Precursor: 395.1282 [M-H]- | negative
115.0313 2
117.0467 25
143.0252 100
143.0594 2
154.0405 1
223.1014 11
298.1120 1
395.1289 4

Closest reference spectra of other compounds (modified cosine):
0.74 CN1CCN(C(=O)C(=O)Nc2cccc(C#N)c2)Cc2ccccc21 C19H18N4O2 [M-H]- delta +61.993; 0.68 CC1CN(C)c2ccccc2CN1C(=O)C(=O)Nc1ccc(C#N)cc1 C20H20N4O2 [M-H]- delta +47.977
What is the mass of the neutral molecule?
396.1353
Formulas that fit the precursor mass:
C21H21ClN4O2 (+0.4 ppm), C16H24ClF3N4S (-1.9 ppm), C20H29O2PS2 (+2.1 ppm), C14H23F3N6S2 (-5.8 ppm), C16H19ClF2N8 (-8.7 ppm); 161 CHNOPSFCl formulas within 10 ppm
Neutral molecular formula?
C21H21ClN4O2
Formula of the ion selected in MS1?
C21H20ClN4O2-
Top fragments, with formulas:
223.1014 C12H16ClN2-, 143.0252 C8H3N2O-, 117.0467 C7H5N2-
Can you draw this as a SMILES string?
CCc1ccc(N2CCN(C(=O)C(=O)Nc3ccc(C#N)cc3)CC2)cc1Cl
What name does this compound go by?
2-[4-(3-chloro-4-ethylphenyl)piperazin-1-yl]-N-(4-cyanophenyl)-2-oxoacetamide
Instrument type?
Bruker timsTOF Pro 2
Which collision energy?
40 eV
CCS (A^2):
207.6
